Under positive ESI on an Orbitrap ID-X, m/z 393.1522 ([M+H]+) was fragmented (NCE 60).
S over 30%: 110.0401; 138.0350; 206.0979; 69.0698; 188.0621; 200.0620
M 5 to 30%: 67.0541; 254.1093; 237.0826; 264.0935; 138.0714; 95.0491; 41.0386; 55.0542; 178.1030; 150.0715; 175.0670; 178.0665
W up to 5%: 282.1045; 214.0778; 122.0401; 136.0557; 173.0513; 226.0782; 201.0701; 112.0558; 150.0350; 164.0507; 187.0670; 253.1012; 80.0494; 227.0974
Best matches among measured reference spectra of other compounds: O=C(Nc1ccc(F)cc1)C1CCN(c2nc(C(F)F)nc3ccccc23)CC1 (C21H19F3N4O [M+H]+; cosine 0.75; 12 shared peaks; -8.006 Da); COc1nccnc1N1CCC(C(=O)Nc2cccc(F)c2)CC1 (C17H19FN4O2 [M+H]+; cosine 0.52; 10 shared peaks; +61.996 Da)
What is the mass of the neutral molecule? 392.1449
Candidate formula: C22H18F2N4O
Elucidated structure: N#Cc1cnc2ccc(F)cc2c1N1CCC(C(=O)Nc2ccc(F)cc2)CC1
Identify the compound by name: 1-(3-cyano-6-fluoroquinolin-4-yl)-N-(4-fluorophenyl)piperidine-4-carboxamide
